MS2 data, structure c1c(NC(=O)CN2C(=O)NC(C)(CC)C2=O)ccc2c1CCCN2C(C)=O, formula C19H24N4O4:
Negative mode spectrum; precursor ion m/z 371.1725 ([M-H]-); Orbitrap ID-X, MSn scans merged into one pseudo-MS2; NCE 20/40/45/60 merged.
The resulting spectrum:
(41.998 61) (CNO-)
(83.025 9) (C3H3N2O-)
(141.067 100) (C6H9N2O2-)
(155.083 35) (C7H11N2O2-)
(189.103 70) (C11H13N2O-)
(246.125 74) (C13H16N3O2-)
(272.104 85) (C14H14N3O3-)
(371.172 42) (C19H23N4O4-)
